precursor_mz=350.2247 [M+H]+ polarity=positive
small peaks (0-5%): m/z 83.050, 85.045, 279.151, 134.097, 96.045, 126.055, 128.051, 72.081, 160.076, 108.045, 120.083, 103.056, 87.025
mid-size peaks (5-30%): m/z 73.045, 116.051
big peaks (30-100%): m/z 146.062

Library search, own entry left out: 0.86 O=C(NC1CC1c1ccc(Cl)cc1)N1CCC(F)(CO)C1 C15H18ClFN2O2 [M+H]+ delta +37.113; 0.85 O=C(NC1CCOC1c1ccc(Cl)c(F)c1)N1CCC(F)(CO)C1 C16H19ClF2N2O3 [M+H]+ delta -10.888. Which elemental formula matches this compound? C19H28FN3O2. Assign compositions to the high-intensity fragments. 146.062 C6H9FNO2+; 116.051 C5H7FNO+; 85.045 C5H6F+; 83.050 C5H7O+; 73.045 C4H6F+. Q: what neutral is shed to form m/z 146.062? C13H20N2. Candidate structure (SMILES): c1(C(CNC(=O)N2CCC(F)(CO)C2)N2CCCC2)ccc(C)cc1. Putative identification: 3-fluoro-3-(hydroxymethyl)-N-[2-(4-methylphenyl)-2-(pyrrolidin-1-yl)ethyl]pyrrolidine-1-carboxamide. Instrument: Bruker timsTOF Pro 2. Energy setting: 40 eV. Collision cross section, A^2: 188.7.
